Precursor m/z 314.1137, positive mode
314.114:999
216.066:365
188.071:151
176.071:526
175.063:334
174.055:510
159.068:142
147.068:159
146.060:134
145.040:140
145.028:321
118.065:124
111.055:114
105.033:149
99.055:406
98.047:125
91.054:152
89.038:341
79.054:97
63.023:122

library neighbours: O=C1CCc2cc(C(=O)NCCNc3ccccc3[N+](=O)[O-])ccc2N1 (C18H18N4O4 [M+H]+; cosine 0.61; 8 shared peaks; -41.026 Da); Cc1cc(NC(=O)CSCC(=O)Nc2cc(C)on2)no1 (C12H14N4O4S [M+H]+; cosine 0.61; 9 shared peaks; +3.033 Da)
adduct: [M+H]+
neutral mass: 313.1063
candidate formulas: C16H15N3O4 (+0.5 ppm), C12H19F3NO3P (+3.1 ppm), C10H16N7O3P (+3.8 ppm), C12H22F2NO2PS (-4.1 ppm); 23 CHNOPSFCl formulas within 5 ppm
formula: C16H15N3O4
fragments: 216.066 C12H10NO3+; 188.071 C11H10NO2+; 176.071 C10H10NO2+; 175.063 C10H9NO2+; 174.055 C10H8NO2+; 147.068 C9H9NO+; 145.028 C9H5O2+; 99.055 C4H7N2O+
smiles: Cc1cc(NC(=O)COc2cccc3c(=O)n(C)ccc23)no1
instrument: Orbitrap ID-X, MSn scans merged into one pseudo-MS2
collision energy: stepped or merged NCE 20/30/40/60
